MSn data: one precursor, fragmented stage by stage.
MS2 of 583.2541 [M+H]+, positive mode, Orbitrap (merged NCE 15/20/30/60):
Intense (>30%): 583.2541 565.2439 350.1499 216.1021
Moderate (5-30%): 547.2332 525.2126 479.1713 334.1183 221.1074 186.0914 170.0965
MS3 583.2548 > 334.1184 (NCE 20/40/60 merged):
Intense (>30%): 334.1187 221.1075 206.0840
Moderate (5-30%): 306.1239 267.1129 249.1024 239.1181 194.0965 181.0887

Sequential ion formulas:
C33H35N4O6+ -(C14H19NO3)-> C19H16N3O3+
FORMULA	C33H34N4O6
CLASS	Organoheterocyclic compounds > Indoles and derivatives > Pyrroloindoles
SMILES	C12(O)C(=O)N3C=CC(C)(C)c4[nH]c5ccccc5c4C=C3C(=O)N1C13C(CO)C(C)(C)N1c1ccccc1C3(O)C2OC
NAME	Okaramine D
